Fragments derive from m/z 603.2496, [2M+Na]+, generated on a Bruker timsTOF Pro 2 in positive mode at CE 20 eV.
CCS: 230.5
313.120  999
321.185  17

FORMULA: C12H22N2O4S
PRECURSOR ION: C24H44N4NaO8S2+
